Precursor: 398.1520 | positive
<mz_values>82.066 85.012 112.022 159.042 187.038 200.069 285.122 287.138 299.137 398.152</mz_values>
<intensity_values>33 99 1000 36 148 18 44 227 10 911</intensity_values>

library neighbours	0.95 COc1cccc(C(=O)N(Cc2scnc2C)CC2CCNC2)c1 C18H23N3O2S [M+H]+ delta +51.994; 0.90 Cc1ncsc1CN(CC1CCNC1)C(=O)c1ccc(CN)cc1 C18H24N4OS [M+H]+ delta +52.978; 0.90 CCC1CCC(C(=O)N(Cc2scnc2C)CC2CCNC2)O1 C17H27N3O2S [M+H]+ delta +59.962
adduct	[M+H]+
neutral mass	397.1436
candidate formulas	C21H20FN3O4 (+2.4 ppm), C19H22F3N3OS (+2.9 ppm), C18H24FN3O4S (-6.1 ppm), C17H16FN9O2 (+9.1 ppm); 127 CHNOPSFCl formulas within 10 ppm
formula	C19H22F3N3OS
fragments	287.138 C14H18F3N2O+; 285.122 C14H16F3N2O+; 159.042 C8H6F3+; 82.066 C5H8N+
rdbe	9
name	4-methyl-N-[(4-methyl-1,3-thiazol-5-yl)methyl]-N-[(pyrrolidin-3-yl)methyl]-3-(trifluoromethyl)benzamide
smiles	Cc1ccc(C(=O)N(Cc2scnc2C)CC2CCNC2)cc1C(F)(F)F
instrument	Bruker timsTOF Pro 2
collision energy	20/40/60 eV combined
ccs	193.3
